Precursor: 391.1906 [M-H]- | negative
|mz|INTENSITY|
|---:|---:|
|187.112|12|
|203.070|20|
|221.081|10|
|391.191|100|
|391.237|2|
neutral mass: 392.1988
candidate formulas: C20H29ClN4O2 (-0.1 ppm), C23H30F2OS (-1.7 ppm), C25H28O4 (-2.3 ppm), C15H32ClF3N4S (-2.4 ppm), C15H29ClF4N4O (+3.2 ppm); 42 CHNOPSFCl formulas within 5 ppm
formula: C25H28O4
fragments: 203.070 C12H11O3-; 187.112 C13H15O-
class: Flavonoids
name: Glabrol
smiles: CC(C)=CCc1cc(C2CC(=O)c3ccc(O)c(CC=C(C)C)c3O2)ccc1O
main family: Fabaceae
instrument: Orbitrap ID-X
collision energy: NCE 20%
